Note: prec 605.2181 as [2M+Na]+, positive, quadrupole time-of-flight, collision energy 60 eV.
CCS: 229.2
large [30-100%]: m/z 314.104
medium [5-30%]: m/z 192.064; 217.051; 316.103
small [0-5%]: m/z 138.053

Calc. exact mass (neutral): 291.1140. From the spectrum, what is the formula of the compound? C12H21NO5S. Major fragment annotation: 314.104 C12H21NNaO5S+; 192.064 C8H11NNaO3+. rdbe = 3. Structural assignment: CC(C)CS(=O)(=O)CCC(=O)N1CCCC1C(=O)O.
